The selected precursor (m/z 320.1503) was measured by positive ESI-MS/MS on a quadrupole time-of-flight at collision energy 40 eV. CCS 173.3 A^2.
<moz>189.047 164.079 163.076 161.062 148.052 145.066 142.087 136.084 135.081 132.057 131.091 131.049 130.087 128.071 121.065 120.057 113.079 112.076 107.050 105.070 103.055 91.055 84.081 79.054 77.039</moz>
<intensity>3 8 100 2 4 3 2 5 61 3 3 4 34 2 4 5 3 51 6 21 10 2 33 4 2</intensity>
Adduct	[M+H]+
Neutral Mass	319.1420
Precursor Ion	C17H22NO5+
Fragments	163.076 C10H11O2+; 135.081 C9H11O+; 130.087 C6H12NO2+; 112.076 C6H10NO+; 84.081 C5H10N+
Diagnostic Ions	84.081 = tetrahydropyridinium (piperidine type)
Formula	C17H21NO5
Rdbe	8
Groups	carboxylic acid, amide, methoxy, benzene ring, piperidine
Smiles	COc1ccc2c(c1)CC(C(=O)N1CCCC(C(=O)O)C1)CO2
